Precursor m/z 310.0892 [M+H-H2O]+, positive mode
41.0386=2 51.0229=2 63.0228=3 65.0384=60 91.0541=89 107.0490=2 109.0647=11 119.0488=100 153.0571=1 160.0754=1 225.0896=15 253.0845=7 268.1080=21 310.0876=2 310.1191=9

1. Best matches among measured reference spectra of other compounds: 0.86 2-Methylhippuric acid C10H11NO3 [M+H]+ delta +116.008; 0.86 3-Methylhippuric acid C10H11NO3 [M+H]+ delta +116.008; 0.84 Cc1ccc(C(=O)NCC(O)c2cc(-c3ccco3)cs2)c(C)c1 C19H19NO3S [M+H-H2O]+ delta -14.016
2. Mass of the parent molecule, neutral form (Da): 327.0929
3. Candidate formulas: C18H17NO3S (-1.3 ppm), C15H15F2NO5 (+2.0 ppm), C11H14FN7O2S (+3.4 ppm), C12H23Cl2N3OS (-4.3 ppm); 32 CHNOPSFCl formulas within 5 ppm
4. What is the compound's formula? C18H17NO3S
5. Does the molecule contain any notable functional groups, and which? amide; alcohol; benzene ring; furan; thiophene
6. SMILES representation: c1(C)ccccc1C(=O)NCC(O)c1ccc(-c2ccsc2)o1
7. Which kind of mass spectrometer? Orbitrap ID-X, MSn scans merged into one pseudo-MS2
8. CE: merged NCE 20/30/40/60
